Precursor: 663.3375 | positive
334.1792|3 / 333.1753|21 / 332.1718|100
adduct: [2M+H]+
formula: C16H21N5O3
instrument: Bruker timsTOF Pro 2
collision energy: 20 eV
ccs: 243.2
